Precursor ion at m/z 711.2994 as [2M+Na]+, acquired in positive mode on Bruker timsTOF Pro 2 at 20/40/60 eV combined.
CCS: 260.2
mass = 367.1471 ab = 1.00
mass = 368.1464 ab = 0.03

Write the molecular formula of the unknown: C19H24N2O2S.
